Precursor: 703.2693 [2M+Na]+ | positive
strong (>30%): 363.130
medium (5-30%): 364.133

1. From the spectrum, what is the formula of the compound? C17H19F3N2O2
2. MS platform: Bruker timsTOF Pro 2
3. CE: 60 eV
4. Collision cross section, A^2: 252.2
